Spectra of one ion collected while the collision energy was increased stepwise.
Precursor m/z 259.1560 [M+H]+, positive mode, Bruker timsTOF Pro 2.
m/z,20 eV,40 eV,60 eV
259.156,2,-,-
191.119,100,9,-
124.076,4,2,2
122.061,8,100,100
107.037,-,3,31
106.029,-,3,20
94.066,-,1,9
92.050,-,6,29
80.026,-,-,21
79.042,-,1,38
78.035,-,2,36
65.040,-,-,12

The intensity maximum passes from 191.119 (C11H15N2O+) at low energy to 122.061 (C7H8NO+) at high energy.
What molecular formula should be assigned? C14H18N4O. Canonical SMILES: c1(OC)cncc(CN2CCCC2c2ncc[nH]2)c1. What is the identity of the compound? 3-{[2-(1H-imidazol-2-yl)pyrrolidin-1-yl]methyl}-5-methoxypyridine.
